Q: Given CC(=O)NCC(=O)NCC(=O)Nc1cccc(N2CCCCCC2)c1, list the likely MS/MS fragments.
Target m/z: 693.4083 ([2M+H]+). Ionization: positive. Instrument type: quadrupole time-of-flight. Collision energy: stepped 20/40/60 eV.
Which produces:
(100.040, 8);(157.063, 3);(191.155, 52);(192.153, 4);(248.176, 24);(347.208, 100)
